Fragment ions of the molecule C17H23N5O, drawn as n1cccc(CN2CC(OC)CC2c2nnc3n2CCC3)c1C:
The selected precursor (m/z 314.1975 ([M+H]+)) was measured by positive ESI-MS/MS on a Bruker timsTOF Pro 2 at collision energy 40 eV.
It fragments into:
79.0543: 4%
106.0656: 100% (C7H8N+)
110.0717: 3% (C5H8N3+)
173.1082: 7% (C11H13N2+)
205.1341: 28% (C12H17N2O+)
Ion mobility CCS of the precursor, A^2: 168.8
